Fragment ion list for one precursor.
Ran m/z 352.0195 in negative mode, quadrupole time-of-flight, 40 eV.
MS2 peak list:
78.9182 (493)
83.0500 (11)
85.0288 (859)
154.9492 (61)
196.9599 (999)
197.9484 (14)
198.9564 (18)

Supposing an [M-H]- ion, M works out to 352.0195 + 1.0073 = 353.0268 Da.
The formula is C15H16BrNO4 (+1.4 ppm, RDBE 8).
Subformula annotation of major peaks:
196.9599 C8H6BrO-, loss of C7H9NO3
154.9492 C6H4Br-, loss of C9H11NO4
85.0288 C4H5O2-, loss of C11H10BrNO2
78.9182 Br-, loss of C15H15NO4; bromide
For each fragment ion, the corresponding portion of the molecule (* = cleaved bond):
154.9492 *c1ccc(Br)cc1
85.0288 *C1(C(=O)O)CC1
Solution: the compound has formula C15H16BrNO4 and SMILES O=C(O)C1(C(=O)N2CCOC(c3ccc(Br)cc3)C2)CC1.
